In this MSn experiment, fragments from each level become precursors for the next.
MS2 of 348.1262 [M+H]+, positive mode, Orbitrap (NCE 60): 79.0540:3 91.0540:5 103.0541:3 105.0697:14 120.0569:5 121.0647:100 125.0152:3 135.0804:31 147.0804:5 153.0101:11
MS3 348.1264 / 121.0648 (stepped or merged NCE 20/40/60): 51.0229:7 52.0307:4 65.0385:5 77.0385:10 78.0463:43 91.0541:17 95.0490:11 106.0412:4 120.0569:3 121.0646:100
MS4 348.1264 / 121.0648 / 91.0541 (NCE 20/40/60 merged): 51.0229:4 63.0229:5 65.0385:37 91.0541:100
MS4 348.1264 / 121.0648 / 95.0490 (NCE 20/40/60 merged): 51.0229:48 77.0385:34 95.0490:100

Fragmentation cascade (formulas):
C18H22NO4S+, minus C10H13NO3S gives C8H9O+, minus CH2O gives C7H7+
C18H22NO4S+, minus C10H13NO3S gives C8H9O+, minus C2H2 gives C6H7O+
MolecularFormula: C18H21NO4S
Enter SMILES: COc1ccc(C(CCO)NC(=O)c2cc3c(s2)CCOC3)cc1
